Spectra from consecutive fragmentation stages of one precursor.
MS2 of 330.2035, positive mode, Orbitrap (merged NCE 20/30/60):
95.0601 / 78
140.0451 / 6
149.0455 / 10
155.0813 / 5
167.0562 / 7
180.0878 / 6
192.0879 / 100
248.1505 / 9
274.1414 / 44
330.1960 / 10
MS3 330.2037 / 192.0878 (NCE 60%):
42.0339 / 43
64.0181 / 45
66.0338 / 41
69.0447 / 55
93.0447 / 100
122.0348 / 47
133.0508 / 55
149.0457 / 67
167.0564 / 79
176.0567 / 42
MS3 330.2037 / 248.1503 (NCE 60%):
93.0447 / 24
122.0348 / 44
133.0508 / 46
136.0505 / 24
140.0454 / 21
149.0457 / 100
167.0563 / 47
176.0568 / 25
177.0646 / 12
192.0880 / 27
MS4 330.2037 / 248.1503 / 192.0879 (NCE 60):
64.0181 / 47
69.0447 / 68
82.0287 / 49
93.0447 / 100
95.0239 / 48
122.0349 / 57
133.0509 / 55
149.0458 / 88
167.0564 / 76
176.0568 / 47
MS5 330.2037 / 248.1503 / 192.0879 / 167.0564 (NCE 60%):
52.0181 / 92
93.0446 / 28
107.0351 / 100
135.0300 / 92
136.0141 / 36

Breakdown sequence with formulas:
C16H24N7O+, minus C8H14N2 gives C8H10N5O+
C16H24N7O+, minus C4H6N2 gives C12H18N5O+, minus C4H8 gives C8H10N5O+
Ionized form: [M+H]+. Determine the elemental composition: C16H23N7O. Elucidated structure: COc1nc(N(C)Cc2cnn(C)c2)nc2c1cnn2C(C)(C)C.
